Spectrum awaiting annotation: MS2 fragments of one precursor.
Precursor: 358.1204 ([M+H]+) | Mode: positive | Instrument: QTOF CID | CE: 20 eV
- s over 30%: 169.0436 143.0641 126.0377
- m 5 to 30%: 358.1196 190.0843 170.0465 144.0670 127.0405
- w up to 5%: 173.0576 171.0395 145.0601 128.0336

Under [M+H]+, neutral M equals 358.1204 - 1.0073 = 357.1131 Da.
Entry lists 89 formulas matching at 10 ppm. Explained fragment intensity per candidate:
C11H16FN9O2S -0.1 ppm, 100%
C13H19F4N3O2S -0.8 ppm, 100%
C12H20N7O2PS -1.6 ppm, 100%
C16H18F3N3OS +2.4 ppm, 100%
Coverage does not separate C16H18F3N3OS from C11H16FN9O2S; the formula is C16H18F3N3OS (+2.4 ppm, RDBE 8).
Interpretation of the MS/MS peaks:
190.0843 C9H11F3N+, loss of C7H8N2OS
173.0576 C9H8F3+, loss of C7H11N3OS
169.0436 C7H9N2OS+, loss of C9H10F3N
143.0641 C6H11N2S+, loss of C10H8F3NO
126.0377 C6H8NS+, loss of C10H11F3N2O
Fragment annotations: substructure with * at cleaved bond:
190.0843 *NCc1ccccc1CC(F)(F)F
173.0576 *Cc1ccccc1CC(F)(F)F
169.0436 *C(=O)NC(C)c1nc(C)cs1
143.0641 *NC(C)c1nc(C)cs1
Verdict: Cc1csc(C(C)NC(=O)NCc2ccccc2CC(F)(F)F)n1 (formula C16H18F3N3OS).
